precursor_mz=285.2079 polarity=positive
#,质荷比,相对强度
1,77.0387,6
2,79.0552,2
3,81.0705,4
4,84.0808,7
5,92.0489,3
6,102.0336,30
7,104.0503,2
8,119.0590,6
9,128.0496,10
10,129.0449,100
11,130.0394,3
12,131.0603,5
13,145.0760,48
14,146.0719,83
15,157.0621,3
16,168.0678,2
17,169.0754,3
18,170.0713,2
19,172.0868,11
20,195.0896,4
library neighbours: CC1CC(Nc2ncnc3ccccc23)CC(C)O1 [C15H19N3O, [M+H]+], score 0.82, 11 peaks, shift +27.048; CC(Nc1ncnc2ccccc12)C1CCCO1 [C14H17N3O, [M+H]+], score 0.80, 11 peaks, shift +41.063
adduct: [M+H]+
formula: C17H24N4
fragments: 195.0896 C13H11N2+; 172.0868 C10H10N3+; 146.0719 C8H8N3+; 131.0603 C8H7N2+; 129.0449 C8H5N2+; 84.0808 C5H10N+; 81.0705 C6H9+; 77.0387 C6H5+
diagnostic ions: 84.0808 = tetrahydropyridinium (piperidine type); 77.0387 = phenyl
smiles: CC1(C)CC(Nc2ncnc3ccccc23)CC(C)(C)N1
instrument: Bruker timsTOF Pro 2
collision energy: 60 eV
ccs: 172.3
